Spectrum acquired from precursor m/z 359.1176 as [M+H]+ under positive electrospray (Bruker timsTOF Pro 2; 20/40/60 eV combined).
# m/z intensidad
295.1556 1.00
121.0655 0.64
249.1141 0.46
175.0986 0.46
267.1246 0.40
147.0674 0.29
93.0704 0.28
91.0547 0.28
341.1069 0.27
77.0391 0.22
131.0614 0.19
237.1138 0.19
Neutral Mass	358.1100
Precursor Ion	C17H19N4O3S+
Fragments	175.0986 C9H11N4+; 147.0674 C7H7N4+; 121.0655 C8H9O+
Diagnostic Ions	91.0547 = benzyl/tropylium; 77.0391 = phenyl
Formula	C17H18N4O3S
Rdbe	11
Groups	alcohol, benzene ring, pyridine
Smiles	CCn1c(-c2ccccn2)nnc1S(=O)(=O)Cc1ccc(CO)cc1
